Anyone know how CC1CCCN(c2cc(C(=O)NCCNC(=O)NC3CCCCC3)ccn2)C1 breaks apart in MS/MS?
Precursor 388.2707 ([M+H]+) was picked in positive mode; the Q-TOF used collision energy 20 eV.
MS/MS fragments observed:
30-100%: m/z 388.2710 / 263.1869
5-30%: m/z 289.1661 / 246.1604
0-5%: m/z 203.1181
